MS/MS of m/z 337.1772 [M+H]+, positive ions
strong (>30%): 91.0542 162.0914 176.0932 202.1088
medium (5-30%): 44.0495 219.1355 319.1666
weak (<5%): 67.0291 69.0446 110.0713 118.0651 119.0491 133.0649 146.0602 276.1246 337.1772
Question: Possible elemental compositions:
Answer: C18H20N6O (+0.2 ppm), C10H22ClFN10 (-0.7 ppm), C18H28N2S2 (+1.6 ppm), C17H30ClFOS (+2.8 ppm); 21 CHNOPSFCl formulas within 5 ppm
Question: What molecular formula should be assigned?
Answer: C18H20N6O
Question: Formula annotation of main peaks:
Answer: 202.1088 C10H12N5+; 176.0932 C8H10N5+; 162.0914 C10H12NO+
Question: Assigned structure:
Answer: Cc1nc(NCCNC(=O)Cc2ccccc2)cc(-n2cccn2)n1
Question: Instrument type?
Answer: Orbitrap ID-X
Question: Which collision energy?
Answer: NCE 45%
